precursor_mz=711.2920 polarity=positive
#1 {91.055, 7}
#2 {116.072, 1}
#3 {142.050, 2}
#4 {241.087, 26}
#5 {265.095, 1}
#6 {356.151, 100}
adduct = [2M+H]+
formula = C20H21NO5
groups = carboxylic acid; amide; methoxy; benzene ring; pyrrolidine
smiles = COc1cc(C(=O)N2CCC(C(=O)O)C2)ccc1OCc1ccccc1
name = 1-[4-(benzyloxy)-3-methoxybenzoyl]pyrrolidine-3-carboxylic acid
instrument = Bruker timsTOF Pro 2
collision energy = stepped 20/40/60 eV
ccs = 255.1
